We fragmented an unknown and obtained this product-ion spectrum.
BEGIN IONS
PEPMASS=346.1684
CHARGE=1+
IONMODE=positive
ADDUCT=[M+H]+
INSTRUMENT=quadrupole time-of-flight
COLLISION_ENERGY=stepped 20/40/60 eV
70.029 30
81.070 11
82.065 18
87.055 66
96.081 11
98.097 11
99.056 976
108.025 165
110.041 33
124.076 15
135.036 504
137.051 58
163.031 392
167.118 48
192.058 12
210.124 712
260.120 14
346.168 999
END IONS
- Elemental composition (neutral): C17H20FN5O2
- What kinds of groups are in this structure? amide; urea; pyridine; piperidine; imidazole; aryl fluoride
- What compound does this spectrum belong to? 1-[(1-{8-fluoroimidazo[1,5-a]pyridine-3-carbonyl}piperidin-4-yl)methyl]imidazolidin-2-one
- Write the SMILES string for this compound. O=C1NCCN1CC1CCN(C(=O)c2ncc3c(F)cccn23)CC1
